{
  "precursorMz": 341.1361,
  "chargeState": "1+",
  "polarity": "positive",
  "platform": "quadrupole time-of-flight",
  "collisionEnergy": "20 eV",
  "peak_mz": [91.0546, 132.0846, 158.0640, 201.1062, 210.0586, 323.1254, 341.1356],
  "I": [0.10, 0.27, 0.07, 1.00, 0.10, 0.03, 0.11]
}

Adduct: [M+H]+
Formula: C16H24N2O2S2
Fragments: 210.0586 C10H12NO2S+, 201.1062 C9H17N2OS+, 158.0640 C7H12NOS+, 132.0846 C6H14NS+, 91.0546 C7H7+
Smiles: CCC1CN(C(=O)NCCS(=O)Cc2ccccc2)CCS1
Name: 2-ethyl-N-(2-phenylmethanesulfinylethyl)thiomorpholine-4-carboxamide
